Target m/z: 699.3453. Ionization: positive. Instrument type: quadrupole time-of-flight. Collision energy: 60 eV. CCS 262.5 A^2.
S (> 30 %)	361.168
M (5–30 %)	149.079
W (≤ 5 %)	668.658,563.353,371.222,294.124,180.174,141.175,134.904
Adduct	[2M+Na]+
Neutral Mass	338.1776
Formula	C16H26N4O2S
Groups	sulfonamide
Smiles	CC(NS(=O)(=O)CC12CC3CC(CC(C3)C1)C2)c1nncn1C
Name	1-(adamantan-1-yl)-N-[1-(4-methyl-4H-1,2,4-triazol-3-yl)ethyl]methanesulfonamide
